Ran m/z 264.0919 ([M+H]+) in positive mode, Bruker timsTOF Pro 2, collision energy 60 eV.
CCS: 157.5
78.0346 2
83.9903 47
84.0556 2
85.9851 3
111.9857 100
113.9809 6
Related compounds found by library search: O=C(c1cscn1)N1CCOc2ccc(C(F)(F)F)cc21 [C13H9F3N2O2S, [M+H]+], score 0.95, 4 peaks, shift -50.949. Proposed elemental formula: C11H13N5OS. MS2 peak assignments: 111.9857 C4H2NOS+; 83.9903 C3H2NS+. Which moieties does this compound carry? amide, thiazole. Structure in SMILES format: Cc1nnc(CNC(=O)c2cscn2)n1C1CC1.
